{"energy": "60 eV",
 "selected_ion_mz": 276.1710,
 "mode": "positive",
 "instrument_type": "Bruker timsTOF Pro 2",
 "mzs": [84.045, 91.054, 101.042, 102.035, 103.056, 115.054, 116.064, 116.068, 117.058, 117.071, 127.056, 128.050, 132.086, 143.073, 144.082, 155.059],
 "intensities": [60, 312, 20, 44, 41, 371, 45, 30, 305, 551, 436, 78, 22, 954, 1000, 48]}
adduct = [M+H]+
formula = C15H21N3O2
smiles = COC(CN)CC(=O)NCCc1c[nH]c2ccccc12
